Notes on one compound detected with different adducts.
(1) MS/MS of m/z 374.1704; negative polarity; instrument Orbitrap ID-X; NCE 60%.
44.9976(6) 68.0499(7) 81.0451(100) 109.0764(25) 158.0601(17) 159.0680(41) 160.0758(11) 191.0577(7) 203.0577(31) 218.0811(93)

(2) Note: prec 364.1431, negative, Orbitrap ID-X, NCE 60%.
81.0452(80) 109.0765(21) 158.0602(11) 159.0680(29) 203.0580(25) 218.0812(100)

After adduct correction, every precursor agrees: 329.1722 from 374.1704 as [M+HCOO]-; 329.1737 from 364.1431 as [M+Cl]-.
Which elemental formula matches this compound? C18H23N3O3
Major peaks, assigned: from the [M+HCOO]- precursor, 218.0811 C12H12NO3-, 203.0577 C11H9NO3-, 159.0680 C10H9NO-, 109.0764 C6H9N2-, 81.0451 C4H5N2-
Structure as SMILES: C1CC(=O)C2=C(C1)NC(C)=C(C(=O)OC)C2c1cn(CC)nc1C
Annotated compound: methyl 4-(1-ethyl-3-methyl-1H-pyrazol-4-yl)-2-methyl-5-oxo-1,4,5,6,7,8-hexahydro-3-quinolinecarboxylate
